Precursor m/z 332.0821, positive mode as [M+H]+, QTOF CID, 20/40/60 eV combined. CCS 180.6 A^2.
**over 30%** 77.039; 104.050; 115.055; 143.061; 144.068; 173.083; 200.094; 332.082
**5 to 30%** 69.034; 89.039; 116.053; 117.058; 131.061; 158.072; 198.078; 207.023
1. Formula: C14H13N5O3S
2. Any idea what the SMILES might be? O=S(=O)(Nc1noc(C2CC2)n1)c1cnn(-c2ccccc2)c1
